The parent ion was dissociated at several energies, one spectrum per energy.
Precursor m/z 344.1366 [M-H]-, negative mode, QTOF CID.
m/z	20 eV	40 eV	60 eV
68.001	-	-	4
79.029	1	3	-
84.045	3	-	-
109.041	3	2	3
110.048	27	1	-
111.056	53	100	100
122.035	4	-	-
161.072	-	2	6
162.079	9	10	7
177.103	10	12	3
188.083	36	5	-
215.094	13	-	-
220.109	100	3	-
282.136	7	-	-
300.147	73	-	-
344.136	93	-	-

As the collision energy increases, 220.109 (C11H14N3O2-) gives way to 111.056 (C5H7N2O-) as the dominant ion.
1. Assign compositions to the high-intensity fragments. 300.147 C15H18N5O2-, 220.109 C11H14N3O2-, 188.083 C10H10N3O-, 177.103 C10H13N2O-, 111.056 C5H7N2O-
2. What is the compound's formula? C16H19N5O4
3. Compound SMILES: CC(C)c1nc(C2(NC(=O)c3cnc(C(=O)O)cn3)CCCC2)no1
